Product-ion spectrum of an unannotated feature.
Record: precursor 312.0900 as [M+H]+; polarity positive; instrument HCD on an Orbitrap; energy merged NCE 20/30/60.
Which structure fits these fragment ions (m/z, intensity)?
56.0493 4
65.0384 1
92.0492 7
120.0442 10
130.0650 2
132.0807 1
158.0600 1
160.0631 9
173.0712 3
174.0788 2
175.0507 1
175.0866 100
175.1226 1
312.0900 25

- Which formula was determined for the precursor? C17H15ClN3O+
- Propose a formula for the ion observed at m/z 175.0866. C10H11N2O+
- What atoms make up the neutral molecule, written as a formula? C17H14ClN3O
- Degree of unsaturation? 12
- Top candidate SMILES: CCc1nc2ccccc2c(=O)n1N=Cc1ccc(Cl)cc1
